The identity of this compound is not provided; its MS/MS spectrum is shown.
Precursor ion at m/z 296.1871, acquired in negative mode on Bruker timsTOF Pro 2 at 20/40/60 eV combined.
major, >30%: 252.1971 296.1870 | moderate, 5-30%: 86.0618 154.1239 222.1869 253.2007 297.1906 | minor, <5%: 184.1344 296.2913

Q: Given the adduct [M-H]-, what is the neutral mass? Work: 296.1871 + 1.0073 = 297.1944 Da.
Against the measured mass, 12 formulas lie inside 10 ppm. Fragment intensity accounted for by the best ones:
C9H27N7O2S -1.1 ppm, 7%
C16H27NO4 +1.2 ppm, 71%
C10H28N5O3P +4.7 ppm, 16%
C14H26F3NO2 +9.5 ppm, 10%
C16H27NO4 (+1.2 ppm, RDBE 4) gives the best fit to the product ions.
So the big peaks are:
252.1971 C15H26NO2-, loss of carbon dioxide (CO2)
222.1869 C14H24NO-, loss of C2H2O3
184.1344 C10H18NO2-, loss of C6H8O2
154.1239 C9H16NO-, loss of C7H10O3
86.0618 C4H8NO-, loss of C12H18O3
Annotated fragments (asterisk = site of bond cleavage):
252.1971 *C1CCCN(C(=O)C(C)(C)CC2CCOCC2)C1
184.1344 *N(*)C(=O)C(C)(C)CC1CCOCC1
154.1239 *C1CCCN(C(=O)C(*)(C)C)C1
Hence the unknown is C1CC(CC(C)(C)C(=O)N2CCCC(C(=O)O)C2)CCO1, corresponding to C16H27NO4.
